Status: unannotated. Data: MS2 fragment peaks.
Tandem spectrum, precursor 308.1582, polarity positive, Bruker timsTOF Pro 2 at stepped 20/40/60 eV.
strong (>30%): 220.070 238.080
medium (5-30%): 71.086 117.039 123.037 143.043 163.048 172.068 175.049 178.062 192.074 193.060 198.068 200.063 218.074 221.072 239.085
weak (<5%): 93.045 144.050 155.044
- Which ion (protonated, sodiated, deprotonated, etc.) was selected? [M+H]+
- Composition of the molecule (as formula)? C13H20F3N3O2
- What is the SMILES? CCC(C)(C)NC(=O)Cn1cc(CCO)c(C(F)(F)F)n1
- State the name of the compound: 2-[4-(2-hydroxyethyl)-3-(trifluoromethyl)-1H-pyrazol-1-yl]-N-(2-methylbutan-2-yl)acetamide
